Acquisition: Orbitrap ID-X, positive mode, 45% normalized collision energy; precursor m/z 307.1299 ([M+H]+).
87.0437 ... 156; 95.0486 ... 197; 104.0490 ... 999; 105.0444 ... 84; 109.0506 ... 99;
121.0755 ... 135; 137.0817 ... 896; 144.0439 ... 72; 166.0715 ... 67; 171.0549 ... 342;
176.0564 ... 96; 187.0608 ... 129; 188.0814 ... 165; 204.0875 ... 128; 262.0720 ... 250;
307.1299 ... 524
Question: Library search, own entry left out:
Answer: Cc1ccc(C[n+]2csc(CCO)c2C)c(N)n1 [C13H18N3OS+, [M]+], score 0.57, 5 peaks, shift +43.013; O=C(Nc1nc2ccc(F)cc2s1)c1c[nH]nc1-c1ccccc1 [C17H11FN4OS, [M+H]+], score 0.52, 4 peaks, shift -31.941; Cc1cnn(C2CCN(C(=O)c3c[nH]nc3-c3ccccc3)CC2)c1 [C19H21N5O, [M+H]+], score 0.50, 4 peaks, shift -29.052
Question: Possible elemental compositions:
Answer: C8H15F5N6O (-0.4 ppm), C16H14N6O (-0.9 ppm), C15H24ClFOS (+1.9 ppm), C14H23ClO5 (-2.5 ppm), C13H20F2N2O2S (+4.1 ppm); 20 CHNOPSFCl formulas within 5 ppm
Question: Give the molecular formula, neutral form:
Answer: C16H14N6O
Question: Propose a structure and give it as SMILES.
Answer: CCc1nn(-c2cc(Oc3ccccc3)ncn2)c(N)c1C#N
